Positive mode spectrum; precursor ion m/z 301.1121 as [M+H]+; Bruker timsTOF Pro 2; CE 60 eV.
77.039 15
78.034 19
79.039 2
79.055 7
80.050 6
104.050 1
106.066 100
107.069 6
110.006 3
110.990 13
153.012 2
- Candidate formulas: C15H16N4OS (+1.1 ppm), C14H21ClN2OS (-5.0 ppm), C17H17ClN2O (+6.3 ppm), C11H16N4O6 (-7.2 ppm), C7H12F4N8O (-7.3 ppm); 40 CHNOPSFCl formulas within 10 ppm
- So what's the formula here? C15H16N4OS
- Precursor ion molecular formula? C15H17N4OS+
- In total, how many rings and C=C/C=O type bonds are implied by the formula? 10
- Suggested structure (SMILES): CC(c1cccnc1)N(C)Cc1nnc(-c2cccs2)o1
